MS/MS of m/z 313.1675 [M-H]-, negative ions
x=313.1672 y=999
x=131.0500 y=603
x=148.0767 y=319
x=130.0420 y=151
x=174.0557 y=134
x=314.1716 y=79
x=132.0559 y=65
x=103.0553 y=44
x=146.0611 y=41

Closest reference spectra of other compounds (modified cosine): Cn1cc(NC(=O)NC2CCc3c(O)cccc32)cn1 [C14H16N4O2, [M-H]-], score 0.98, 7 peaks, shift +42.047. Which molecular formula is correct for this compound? C17H22N4O2. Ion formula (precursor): C17H21N4O2-. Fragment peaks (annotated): 148.0767 C9H10NO-; 131.0500 C9H7O-; 130.0420 C7H4N3-. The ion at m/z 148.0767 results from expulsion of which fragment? C8H11N3O. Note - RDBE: 9. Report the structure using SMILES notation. CC(C)Cn1cc(NC(=O)NC2CCc3c(O)cccc32)cn1. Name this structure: 1-(4-hydroxy-2,3-dihydro-1H-inden-1-yl)-3-[1-(2-methylpropyl)-1H-pyrazol-4-yl]urea. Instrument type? Bruker timsTOF Pro 2. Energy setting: 20/40/60 eV combined. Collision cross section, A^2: 172.7.
